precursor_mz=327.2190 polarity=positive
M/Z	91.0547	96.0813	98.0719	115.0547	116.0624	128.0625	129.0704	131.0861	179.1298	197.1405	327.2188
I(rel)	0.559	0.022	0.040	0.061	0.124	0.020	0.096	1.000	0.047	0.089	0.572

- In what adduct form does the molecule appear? [M+H]+
- Based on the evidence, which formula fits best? C19H26N4O
- Degrees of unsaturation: 9
- Present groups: alcohol; tertiary amine; benzene ring; piperidine
- Top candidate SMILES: CC(=Cc1ccccc1)CN1CCCC(O)(Cc2nncn2C)C1
- Which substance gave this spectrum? 1-(2-methyl-3-phenylprop-2-en-1-yl)-3-[(4-methyl-4H-1,2,4-triazol-3-yl)methyl]piperidin-3-ol
- MS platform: Bruker timsTOF Pro 2
- Collision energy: stepped 20/40/60 eV
- Collision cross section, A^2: 182.2
